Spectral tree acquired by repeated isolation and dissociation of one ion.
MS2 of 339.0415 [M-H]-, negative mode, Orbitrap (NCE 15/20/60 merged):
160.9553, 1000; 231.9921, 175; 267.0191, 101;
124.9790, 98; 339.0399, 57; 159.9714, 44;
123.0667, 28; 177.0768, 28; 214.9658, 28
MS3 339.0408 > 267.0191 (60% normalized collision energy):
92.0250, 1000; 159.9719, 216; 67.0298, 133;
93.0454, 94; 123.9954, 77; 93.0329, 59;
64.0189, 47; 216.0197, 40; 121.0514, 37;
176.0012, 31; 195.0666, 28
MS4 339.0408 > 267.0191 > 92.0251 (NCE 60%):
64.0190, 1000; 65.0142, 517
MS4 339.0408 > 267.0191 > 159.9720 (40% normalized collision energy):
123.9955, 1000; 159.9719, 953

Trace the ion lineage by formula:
C14H13Cl2N4O2- -(C3H4O2)-> C11H9Cl2N4- -(C7H7Cl2N)-> C4H2N3-
{"formula": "C14H14Cl2N4O2", "smiles": "CC(Oc1cc(Cl)ccc1Cl)C(=O)NN=Cc1ccnn1C"}
